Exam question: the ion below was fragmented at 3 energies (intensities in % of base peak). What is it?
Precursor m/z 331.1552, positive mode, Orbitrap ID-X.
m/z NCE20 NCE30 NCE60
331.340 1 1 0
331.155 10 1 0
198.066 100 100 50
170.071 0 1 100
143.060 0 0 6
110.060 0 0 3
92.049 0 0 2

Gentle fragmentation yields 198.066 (C11H8N3O+) as the main ion, while stronger fragmentation makes 170.071 (C10H8N3+) the main ion.
1. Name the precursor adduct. [M+H-H2O]+
2. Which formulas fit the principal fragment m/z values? 198.066 C11H8N3O+, 170.071 C10H8N3+
3. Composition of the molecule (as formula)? C20H20N4O2
4. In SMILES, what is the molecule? CC(NC(=O)c1ccc(Nc2ncccn2)cc1)C(O)c1ccccc1
